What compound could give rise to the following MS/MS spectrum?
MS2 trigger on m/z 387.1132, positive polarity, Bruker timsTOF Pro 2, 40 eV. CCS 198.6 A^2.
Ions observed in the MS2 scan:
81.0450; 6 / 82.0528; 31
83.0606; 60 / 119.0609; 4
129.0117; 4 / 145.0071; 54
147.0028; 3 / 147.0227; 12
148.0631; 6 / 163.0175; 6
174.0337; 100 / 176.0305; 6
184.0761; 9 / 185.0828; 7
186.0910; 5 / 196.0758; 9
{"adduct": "[M+H]+", "neutral_mass": "386.1049", "fragments": "196.0758 C13H10NO+; 184.0761 C12H10NO+; 148.0631 C8H8N2O+; 145.0071 C4H5N2O2S+; 129.0117 C4H5N2OS+; 83.0606 C4H7N2+; 82.0528 C4H6N2+; 81.0450 C4H5N2+", "formula": "C18H18N4O4S", "rdbe": "12", "smiles": "Cn1cnc(S(=O)(=O)NCC(=O)Nc2ccc(Oc3ccccc3)cc2)c1"}
